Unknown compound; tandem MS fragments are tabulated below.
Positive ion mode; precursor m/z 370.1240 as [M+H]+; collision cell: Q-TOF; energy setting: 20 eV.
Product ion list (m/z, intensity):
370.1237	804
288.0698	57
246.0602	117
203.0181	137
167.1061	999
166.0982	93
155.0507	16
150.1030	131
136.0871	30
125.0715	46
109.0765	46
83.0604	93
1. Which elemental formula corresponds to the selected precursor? C16H21FN3O4S+
2. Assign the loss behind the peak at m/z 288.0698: C4H6N2
3. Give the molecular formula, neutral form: C16H20FN3O4S
4. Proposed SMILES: COc1ccc(S(=O)(=O)N2CCOC(c3cnn(C)c3)C2)c(C)c1F
